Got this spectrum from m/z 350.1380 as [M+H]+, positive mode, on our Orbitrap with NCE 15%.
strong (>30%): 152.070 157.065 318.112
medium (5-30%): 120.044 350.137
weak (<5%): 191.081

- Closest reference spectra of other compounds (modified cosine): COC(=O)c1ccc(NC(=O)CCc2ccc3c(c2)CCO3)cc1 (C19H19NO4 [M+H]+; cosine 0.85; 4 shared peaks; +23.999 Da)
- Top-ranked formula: C21H19NO4
- Formula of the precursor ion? C21H20NO4+
- Which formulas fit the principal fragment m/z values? 318.112 C20H16NO3+, 157.065 C11H9O+, 152.070 C8H10NO2+
- Moieties: ester; amide; methoxy; benzene ring; furan
- Which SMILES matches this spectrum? COC(=O)c1ccccc1NC(=O)CCc1ccc(-c2ccccc2)o1
